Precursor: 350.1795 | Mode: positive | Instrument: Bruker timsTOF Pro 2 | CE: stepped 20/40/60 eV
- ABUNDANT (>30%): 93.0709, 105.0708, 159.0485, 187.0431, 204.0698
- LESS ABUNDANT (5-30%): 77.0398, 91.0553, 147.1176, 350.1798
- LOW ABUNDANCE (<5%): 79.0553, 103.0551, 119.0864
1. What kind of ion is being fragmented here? [M+H]+
2. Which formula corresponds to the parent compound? C19H27NO3S
3. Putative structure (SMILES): Cc1ccccc1CC(C)(C)NC(=O)C1CC12CCS(=O)(=O)CC2
